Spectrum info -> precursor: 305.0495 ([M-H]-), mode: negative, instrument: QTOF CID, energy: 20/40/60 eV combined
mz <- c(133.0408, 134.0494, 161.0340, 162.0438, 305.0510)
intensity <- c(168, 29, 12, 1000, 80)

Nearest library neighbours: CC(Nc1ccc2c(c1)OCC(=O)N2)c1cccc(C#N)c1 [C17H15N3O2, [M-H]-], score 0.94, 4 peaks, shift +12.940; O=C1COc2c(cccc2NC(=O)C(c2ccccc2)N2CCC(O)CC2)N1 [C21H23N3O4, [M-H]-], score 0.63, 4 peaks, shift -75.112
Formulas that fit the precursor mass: C15H12ClFN2O2 (-1.2 ppm), C13H16F2O2S2 (+2.6 ppm), C11H8ClFN8 (+7.6 ppm); 73 CHNOPSFCl formulas within 10 ppm
So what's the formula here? C15H12ClFN2O2
Assign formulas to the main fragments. 162.0438 C8H6N2O2-; 133.0408 C7H5N2O-
What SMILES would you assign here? c1cc(NCc2ccc(F)c(Cl)c2)cc2c1NC(=O)CO2
